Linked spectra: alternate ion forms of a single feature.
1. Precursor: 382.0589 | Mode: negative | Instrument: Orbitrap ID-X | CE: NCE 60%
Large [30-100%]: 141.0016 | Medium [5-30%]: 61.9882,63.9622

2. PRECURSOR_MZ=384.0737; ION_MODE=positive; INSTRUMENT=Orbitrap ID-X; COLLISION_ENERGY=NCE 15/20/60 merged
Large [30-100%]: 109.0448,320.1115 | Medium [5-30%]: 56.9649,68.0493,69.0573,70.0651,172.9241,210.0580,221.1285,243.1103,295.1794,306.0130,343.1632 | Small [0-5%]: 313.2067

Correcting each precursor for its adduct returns 383.0662 from 382.0589 as [M-H]-, 383.0664 from 384.0737 as [M+H]+.
Formula: C17H18FNO4S2
Fragments: from the [M+H]+ precursor, 210.0580 C10H12NO2S+, 109.0448 C7H6F+, 70.0651 C4H8N+, 69.0573 C4H7N+, 68.0493 C4H6N+
Smiles: O=S(=O)(c1ccccc1)C1CCN(S(=O)(=O)Cc2cccc(F)c2)C1
